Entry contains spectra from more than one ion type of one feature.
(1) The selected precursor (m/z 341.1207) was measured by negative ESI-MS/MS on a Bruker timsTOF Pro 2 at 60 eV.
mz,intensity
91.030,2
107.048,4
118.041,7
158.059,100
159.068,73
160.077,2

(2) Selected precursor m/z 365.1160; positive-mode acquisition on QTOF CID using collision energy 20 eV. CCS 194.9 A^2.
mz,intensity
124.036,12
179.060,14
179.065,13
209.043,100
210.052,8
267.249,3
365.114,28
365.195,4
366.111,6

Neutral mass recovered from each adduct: 342.1280 from 341.1207 as [M-H]-, 342.1268 from 365.1160 as [M+Na]+.
Formula: C16H18N6OS
Fragments: from the [M-H]- precursor, 159.068 C8H7N4-; 118.041 C6H4N3-
Smiles: Cc1cnc(C(C)CNC(=O)Nc2ccc(-n3cccn3)nc2)s1
Name: 3-[2-(5-methyl-1,3-thiazol-2-yl)propyl]-1-[6-(1H-pyrazol-1-yl)pyridin-3-yl]urea
